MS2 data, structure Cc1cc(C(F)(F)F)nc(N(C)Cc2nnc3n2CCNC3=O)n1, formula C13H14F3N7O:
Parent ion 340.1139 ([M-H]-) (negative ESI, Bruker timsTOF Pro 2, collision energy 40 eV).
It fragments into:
strong (>30%): 190.0595 202.0599
medium (5-30%): 160.0248 229.0706 271.0928
weak (<5%): 67.0310 159.0173 216.0758
